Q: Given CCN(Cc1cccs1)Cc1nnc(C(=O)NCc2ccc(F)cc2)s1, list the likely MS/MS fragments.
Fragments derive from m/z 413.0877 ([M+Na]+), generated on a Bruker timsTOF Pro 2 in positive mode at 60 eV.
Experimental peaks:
91.054 ... 104 C7H7+
97.011 ... 1000 C5H5S+
99.005 ... 71
118.063 ... 173
Ion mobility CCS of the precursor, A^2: 207.2
